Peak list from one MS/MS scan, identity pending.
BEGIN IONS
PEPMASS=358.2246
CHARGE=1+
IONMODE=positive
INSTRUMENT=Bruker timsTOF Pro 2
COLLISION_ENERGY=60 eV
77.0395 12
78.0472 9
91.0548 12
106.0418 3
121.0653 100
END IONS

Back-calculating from [M+H]+, 358.2246 - 1.0073 yields a neutral mass of 357.2173 Da.
Formula: C19H27N5O2, +2.4 ppm, RDBE 9 (one of 29 candidates at 10 ppm).
Major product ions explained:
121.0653 C8H9O+, loss of C11H19N5O; methoxybenzyl
91.0548 C7H7+, loss of C12H21N5O2; benzyl/tropylium
78.0472 C6H6+, loss of C13H22N5O2
77.0395 C6H5+, loss of C13H23N5O2; phenyl
Structural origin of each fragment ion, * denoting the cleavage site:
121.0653 *Cc1ccc(OC)cc1
91.0548 *Cc1ccc(*)cc1
78.0472 *c1ccc(*)cc1
77.0395 *c1ccc(*)cc1
Confirmed: COc1ccc(Cn2cnc(NC(=O)N3CC(C)CCCC3C)n2)cc1 (C19H27N5O2).
